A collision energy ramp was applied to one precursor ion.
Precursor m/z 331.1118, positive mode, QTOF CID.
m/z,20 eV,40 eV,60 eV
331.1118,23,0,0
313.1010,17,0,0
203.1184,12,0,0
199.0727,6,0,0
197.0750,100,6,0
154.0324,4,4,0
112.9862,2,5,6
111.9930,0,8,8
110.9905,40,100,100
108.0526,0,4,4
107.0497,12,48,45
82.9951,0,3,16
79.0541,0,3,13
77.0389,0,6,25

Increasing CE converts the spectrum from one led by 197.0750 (C9H13N2OS+) to one led by 110.9905 (C5H3OS+).
1. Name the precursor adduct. [M+H]+
2. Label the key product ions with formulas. 313.1010 C17H17N2O2S+, 203.1184 C12H15N2O+, 197.0750 C9H13N2OS+, 110.9905 C5H3OS+, 107.0497 C7H7O+, 82.9951 C4H3S+, 79.0541 C6H7+, 77.0389 C6H5+
3. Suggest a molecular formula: C17H18N2O3S
4. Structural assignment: O=C(Cc1ccccc1O)N1CCN(C(=O)c2ccsc2)CC1
5. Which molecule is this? 2-(2-hydroxyphenyl)-1-[4-(thiophene-3-carbonyl)piperazin-1-yl]ethan-1-one
